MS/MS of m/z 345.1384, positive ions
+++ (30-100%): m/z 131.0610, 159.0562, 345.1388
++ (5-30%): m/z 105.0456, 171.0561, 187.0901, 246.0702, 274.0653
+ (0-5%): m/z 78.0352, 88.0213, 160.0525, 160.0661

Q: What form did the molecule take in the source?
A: [M+H]+
Q: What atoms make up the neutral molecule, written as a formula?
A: C17H20N4O2S
Q: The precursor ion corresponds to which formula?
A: C17H21N4O2S+
Q: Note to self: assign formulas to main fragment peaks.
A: 274.0653 C13H12N3O2S+; 246.0702 C12H12N3OS+; 159.0562 C9H7N2O+; 131.0610 C8H7N2+; 105.0456 C6H5N2+
Q: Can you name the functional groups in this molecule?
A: amide; thioether; pyridine; pyrrolidine; imidazole
Q: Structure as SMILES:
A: C1CCN(C(=O)C2CSCN2C(=O)Cc2cn3ccccc3n2)C1
Q: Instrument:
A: Bruker timsTOF Pro 2
Q: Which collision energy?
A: stepped 20/40/60 eV
Q: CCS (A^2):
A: 178.4
